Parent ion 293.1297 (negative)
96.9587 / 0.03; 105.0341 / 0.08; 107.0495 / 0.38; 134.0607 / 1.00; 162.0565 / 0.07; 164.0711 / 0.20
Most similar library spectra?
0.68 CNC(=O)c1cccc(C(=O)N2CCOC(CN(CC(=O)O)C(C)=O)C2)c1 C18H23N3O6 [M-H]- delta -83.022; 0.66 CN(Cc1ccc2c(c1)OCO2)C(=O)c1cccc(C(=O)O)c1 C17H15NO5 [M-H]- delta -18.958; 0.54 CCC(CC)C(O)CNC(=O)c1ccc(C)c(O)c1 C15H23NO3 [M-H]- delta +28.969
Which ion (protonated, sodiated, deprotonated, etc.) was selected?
[M-H]-
Formula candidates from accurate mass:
C18H18N2O2 (+0.5 ppm), C12H24Cl2N4 (-2.8 ppm), C13H24FO4P (-9.0 ppm); 26 CHNOPSFCl formulas within 10 ppm
So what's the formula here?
C18H18N2O2
What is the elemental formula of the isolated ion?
C18H17N2O2-
Putative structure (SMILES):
C(c1cccc2[nH]ccc12)N(C)C(=O)c1cccc(CO)c1
Record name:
3-(hydroxymethyl)-N-[(1H-indol-4-yl)methyl]-N-methylbenzamide
MS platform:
Bruker timsTOF Pro 2
Collision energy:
40 eV
Collision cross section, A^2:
184.9
